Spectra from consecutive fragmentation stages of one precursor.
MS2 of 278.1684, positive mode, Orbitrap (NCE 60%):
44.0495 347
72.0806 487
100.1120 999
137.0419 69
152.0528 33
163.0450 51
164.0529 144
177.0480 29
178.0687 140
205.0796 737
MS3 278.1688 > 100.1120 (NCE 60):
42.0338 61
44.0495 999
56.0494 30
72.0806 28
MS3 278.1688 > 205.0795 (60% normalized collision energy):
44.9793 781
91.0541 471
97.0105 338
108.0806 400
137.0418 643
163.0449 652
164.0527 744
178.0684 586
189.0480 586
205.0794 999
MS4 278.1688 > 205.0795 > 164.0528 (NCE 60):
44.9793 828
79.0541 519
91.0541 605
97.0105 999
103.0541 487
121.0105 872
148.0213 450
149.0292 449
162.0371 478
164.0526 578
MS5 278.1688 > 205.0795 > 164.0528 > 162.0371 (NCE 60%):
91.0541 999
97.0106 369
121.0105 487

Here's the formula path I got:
C15H24N3S+ -(C9H10N2S)-> C6H14N+
C15H24N3S+ -(C4H11N)-> C11H13N2S+ -(C2H3N)-> C9H10NS+ -(H2)-> C9H8NS+
1. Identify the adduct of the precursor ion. [M+H]+
2. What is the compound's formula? C15H23N3S
3. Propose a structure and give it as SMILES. CCN(CC)CCNc1nc2c(C)ccc(C)c2s1
